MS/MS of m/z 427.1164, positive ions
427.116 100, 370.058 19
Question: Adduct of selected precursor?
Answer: [M+H]+
Question: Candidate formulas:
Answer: C25H13F3N4 (-0.3 ppm), C21H19ClN4O4 (-0.8 ppm), C10H25F2N6O4PS2 (+1.6 ppm), C12H28Cl2N4O6S (-3.6 ppm), C27H22OS2 (-4.9 ppm); 132 CHNOPSFCl formulas within 5 ppm
Question: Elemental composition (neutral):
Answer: C21H19ClN4O4
Question: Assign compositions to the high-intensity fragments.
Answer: 370.058 C18H13ClN3O4+
Question: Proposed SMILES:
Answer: COc1cc2nccc(Oc3ccc(NC(=O)NC4CC4)c(Cl)c3)c2cc1C(N)=O
Question: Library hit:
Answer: Lenvatinib
Question: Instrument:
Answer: Orbitrap ID-X
Question: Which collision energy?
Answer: NCE 20%
